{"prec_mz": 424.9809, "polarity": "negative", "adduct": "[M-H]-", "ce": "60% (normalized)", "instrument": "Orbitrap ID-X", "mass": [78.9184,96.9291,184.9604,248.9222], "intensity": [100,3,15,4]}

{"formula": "C16H15BrN2O5S", "smiles": "COc1cc2onc(C)c2cc1NS(=O)(=O)c1cc(Br)ccc1OC"}
